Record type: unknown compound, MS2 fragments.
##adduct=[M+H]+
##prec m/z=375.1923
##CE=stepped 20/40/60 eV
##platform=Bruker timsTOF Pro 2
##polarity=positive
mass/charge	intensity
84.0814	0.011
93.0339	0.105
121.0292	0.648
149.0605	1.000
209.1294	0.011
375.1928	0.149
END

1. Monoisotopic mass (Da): 374.1842
2. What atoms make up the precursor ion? C20H27N2O5+
3. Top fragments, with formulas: 149.0605 C9H9O2+; 121.0292 C7H5O2+; 93.0339 C6H5O+
4. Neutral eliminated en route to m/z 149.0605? C11H18N2O3
5. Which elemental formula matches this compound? C20H26N2O5
6. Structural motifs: carboxylic acid, amide, benzene ring, piperidine
7. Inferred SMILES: C1CC(C(=O)O)(C(=O)NC2CCN(C(=O)c3ccc(OCC)cc3)CC2)C1
